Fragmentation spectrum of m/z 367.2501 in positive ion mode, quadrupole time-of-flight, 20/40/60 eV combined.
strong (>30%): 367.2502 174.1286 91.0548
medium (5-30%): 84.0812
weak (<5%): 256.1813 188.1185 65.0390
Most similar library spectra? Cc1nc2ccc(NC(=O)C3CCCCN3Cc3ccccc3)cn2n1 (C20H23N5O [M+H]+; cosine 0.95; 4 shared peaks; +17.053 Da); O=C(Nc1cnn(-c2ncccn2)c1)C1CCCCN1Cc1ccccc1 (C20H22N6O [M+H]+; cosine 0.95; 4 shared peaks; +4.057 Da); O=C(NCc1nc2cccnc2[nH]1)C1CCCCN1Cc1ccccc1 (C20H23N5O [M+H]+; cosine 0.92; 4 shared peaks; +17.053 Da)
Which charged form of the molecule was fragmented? [M+H]+
Formulas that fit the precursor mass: C22H30N4O (+2.4 ppm), C20H40Cl2O (-7.6 ppm), C15H35N4O4P (+8.8 ppm); 27 CHNOPSFCl formulas within 10 ppm
Molecular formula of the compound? C22H30N4O
Assign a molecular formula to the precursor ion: C22H31N4O+
Top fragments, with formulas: 174.1286 C12H16N+, 91.0548 C7H7+, 84.0812 C5H10N+
Note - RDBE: 10
Connectivity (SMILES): Cc1c(NC(=O)C2CCCCN2Cc2ccccc2)cnn1C1CCCC1
